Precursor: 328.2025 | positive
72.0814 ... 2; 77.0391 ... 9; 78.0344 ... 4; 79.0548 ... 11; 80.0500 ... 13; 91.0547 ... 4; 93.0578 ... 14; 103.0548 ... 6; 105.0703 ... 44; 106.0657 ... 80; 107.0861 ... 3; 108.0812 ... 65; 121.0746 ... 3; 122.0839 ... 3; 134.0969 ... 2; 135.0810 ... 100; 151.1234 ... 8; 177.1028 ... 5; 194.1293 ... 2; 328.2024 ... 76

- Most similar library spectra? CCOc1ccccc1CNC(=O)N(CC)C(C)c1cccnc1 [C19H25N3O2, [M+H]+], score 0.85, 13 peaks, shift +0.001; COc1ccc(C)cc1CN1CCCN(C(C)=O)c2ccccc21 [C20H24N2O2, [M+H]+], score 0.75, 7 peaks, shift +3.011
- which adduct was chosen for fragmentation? [M+H]+
- Monoisotopic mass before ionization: 327.1947
- Chemical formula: C19H25N3O2
- Fragmentation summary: 135.0810 C9H11O+; 108.0812 C7H10N+; 106.0657 C7H8N+; 105.0703 C8H9+; 93.0578 C6H7N+
- Putative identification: 3-ethyl-1-[(2-methoxy-4-methylphenyl)methyl]-3-[1-(pyridin-3-yl)ethyl]urea
- Connectivity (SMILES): CCN(C(=O)NCc1ccc(C)cc1OC)C(C)c1cccnc1
- Instrument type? Bruker timsTOF Pro 2
- Which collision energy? stepped 20/40/60 eV
- Collision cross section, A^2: 174.7
